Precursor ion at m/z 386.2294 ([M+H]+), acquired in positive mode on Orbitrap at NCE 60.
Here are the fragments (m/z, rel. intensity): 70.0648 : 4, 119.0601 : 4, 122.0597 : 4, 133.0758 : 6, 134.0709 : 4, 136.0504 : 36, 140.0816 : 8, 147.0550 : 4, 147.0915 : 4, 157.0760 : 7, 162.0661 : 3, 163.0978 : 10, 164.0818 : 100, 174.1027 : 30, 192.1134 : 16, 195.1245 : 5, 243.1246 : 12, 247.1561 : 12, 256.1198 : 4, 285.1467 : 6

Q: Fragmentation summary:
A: 247.1561 C13H19N4O+; 243.1246 C13H15N4O+; 192.1134 C10H14N3O+; 174.1027 C10H12N3+; 164.0818 C8H10N3O+; 163.0978 C8H11N4+; 140.0816 C6H10N3O+; 136.0504 C6H6N3O+
Q: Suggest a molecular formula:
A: C19H27N7O2
Q: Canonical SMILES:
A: CCOc1ccnc(NC2CCN(c3nc(C(=O)N(C)C)nc(C)c3C)C2)n1
